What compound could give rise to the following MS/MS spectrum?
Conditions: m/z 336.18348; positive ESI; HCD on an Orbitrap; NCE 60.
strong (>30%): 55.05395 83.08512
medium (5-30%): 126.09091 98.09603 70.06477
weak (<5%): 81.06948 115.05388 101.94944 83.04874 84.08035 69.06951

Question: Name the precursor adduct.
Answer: [M+H]+
Question: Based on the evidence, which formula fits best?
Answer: C18H26ClN3O
Question: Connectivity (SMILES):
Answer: Cc1ccc(N2CCN(C(=O)N3CCCCCC3)CC2)cc1Cl
